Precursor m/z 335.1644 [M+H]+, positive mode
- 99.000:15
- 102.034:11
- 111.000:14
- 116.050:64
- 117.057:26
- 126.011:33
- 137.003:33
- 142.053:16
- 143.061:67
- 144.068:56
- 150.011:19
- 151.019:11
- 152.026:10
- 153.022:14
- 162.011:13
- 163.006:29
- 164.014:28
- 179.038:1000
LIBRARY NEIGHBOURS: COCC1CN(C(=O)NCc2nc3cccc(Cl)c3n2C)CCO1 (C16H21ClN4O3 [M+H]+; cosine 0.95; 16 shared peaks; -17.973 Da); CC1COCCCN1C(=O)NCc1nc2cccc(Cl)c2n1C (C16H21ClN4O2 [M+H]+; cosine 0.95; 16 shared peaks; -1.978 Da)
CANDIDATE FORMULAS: C17H23ClN4O (+3.2 ppm), C16H23N4O2P (+3.8 ppm), C10H17F3N10 (-5.5 ppm), C18H18N6O (+8.7 ppm); 46 CHNOPSFCl formulas within 10 ppm
FORMULA: C17H23ClN4O
SMILES: Cn1c(CNC(=O)N2CC(C)(C)C2(C)C)nc2cccc(Cl)c21
INSTRUMENT: Bruker timsTOF Pro 2
COLLISION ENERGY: 60 eV
CCS: 183.7
